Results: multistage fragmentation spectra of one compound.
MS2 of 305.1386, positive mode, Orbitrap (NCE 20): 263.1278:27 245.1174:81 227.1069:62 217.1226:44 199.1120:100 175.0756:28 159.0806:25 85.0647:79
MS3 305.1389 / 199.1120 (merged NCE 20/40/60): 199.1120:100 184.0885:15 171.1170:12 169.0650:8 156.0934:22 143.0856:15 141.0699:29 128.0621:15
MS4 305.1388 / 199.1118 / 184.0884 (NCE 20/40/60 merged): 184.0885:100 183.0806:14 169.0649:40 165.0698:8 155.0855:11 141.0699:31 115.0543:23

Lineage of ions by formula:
C17H21O5+, minus C3H6O4 gives C14H15O+, minus CH3 gives C13H12O+
ADDUCT	[M+H]+
FORMULA	C17H20O5
NAME	1,10-Epoxydecompositin
SMILES	CC(=O)OC1c2c(C)coc2C(=O)C23OC2CCC(C)C13C
